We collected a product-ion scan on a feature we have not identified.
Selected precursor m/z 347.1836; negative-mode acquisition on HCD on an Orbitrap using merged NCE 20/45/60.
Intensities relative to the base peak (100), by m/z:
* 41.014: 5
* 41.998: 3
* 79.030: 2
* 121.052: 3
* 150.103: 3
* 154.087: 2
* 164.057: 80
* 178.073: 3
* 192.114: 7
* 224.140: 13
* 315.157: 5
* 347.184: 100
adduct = [M-H]-
formula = C16H24N6O3
smiles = COC(=O)C1CCN(CCCNc2nc3c(cnn3C)c(=O)[nH]2)CC1
